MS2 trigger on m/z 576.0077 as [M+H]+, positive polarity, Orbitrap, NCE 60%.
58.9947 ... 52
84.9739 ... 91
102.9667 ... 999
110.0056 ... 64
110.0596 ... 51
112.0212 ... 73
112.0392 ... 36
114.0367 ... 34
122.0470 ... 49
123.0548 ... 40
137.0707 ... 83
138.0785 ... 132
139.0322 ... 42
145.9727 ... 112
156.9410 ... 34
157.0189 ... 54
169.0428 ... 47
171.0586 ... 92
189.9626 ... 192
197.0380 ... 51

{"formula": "C17H17N7O8S4", "fragments": "197.0380 C8H9N2O2S+, 189.9626 C5H4NO3S2+, 145.9727 C4H4NOS2+, 112.0212 C5H6NS+, 110.0056 C5H4NS+, 102.9667 C3H3S2+, 84.9739 C3HOS+, 58.9947 C2H3S+", "class": "Beta lactams", "name": "cefotetan", "smiles": "COC1(NC(=O)C2SC(=C(C(N)=O)C(=O)O)S2)C(=O)N2C(C(=O)O)=C(CSc3nnnn3C)CSC21"}
